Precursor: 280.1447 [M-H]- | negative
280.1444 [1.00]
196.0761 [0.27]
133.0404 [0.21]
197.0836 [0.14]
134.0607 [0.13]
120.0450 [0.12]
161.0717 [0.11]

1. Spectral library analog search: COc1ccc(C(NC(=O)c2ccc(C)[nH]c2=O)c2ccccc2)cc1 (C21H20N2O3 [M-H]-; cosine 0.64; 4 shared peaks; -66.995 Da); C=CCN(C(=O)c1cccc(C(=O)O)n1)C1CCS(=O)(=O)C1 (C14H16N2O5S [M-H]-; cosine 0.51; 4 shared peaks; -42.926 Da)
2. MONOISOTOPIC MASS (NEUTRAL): 281.1528
3. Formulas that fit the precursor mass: C9H23N5O3S (-0.7 ppm), C7H17F2N9O (-1.6 ppm), C17H19N3O (-3.0 ppm); 7 CHNOPSFCl formulas within 5 ppm
4. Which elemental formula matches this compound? C17H19N3O
5. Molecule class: Organonitrogen compounds / Amines
6. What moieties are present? phenol, aniline nitrogen, benzene ring
7. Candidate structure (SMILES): Cc1ccc(N(CC2=NCCN2)c2cccc(O)c2)cc1
8. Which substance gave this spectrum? phentolamine
9. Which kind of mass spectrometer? Orbitrap ID-X
10. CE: stepped or merged NCE 20/30/60
